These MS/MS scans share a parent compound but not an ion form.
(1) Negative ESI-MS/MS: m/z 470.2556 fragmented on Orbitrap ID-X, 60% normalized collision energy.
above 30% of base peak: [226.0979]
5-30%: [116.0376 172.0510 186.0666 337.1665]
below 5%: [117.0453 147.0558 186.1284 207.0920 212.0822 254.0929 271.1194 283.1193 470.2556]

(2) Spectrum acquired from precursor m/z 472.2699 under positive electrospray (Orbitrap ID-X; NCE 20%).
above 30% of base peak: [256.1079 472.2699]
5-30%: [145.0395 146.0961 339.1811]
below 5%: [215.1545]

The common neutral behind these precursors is 471.2629 from 470.2556 as [M-H]-, 471.2626 from 472.2699 as [M+H]+.
Formula	C28H33N5O2
Fragments	from the [M-H]- precursor, 337.1665 C19H21N4O2-, 226.0979 C13H12N3O-, 186.0666 C10H8N3O-, 172.0510 C9H6N3O-, 116.0376 C7H4N2-
Smiles	CC1Cc2ccccc2N1C1CCN(C(=O)C2CCCN(C(=O)c3ccc4[nH]ncc4c3)C2)CC1
